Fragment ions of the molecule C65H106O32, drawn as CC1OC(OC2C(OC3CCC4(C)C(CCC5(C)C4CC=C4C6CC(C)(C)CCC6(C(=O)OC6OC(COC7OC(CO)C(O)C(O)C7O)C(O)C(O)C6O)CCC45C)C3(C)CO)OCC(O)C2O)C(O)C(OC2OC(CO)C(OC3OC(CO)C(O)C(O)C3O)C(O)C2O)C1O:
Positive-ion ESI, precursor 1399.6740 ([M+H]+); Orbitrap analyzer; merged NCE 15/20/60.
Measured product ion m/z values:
#MZ|Rel. Int.
85.0280|77
129.0541|57
145.0491|49
147.0648|40
163.0598|39
273.0969|63
279.1076|40
295.1026|34
309.1180|100
325.1126|79
437.3416|44
455.3520|46
